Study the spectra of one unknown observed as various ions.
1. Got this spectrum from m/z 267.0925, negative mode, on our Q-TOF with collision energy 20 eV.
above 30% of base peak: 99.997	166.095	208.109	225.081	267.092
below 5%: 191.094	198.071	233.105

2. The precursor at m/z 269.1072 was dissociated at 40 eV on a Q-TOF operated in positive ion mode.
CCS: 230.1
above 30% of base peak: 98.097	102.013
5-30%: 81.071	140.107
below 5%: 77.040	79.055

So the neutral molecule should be 268.0998 from 267.0925 as [M-H]-; 268.0999 from 269.1072 as [M+H]+.
Top-ranked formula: C11H16N4O2S
Formula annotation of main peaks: from the [M-H]- precursor, 225.081 C9H13N4OS-, 99.997 C2H2N3S-
SMILES: C(=O)(Nc1nncs1)C(NC(C)=O)C1CCCC1
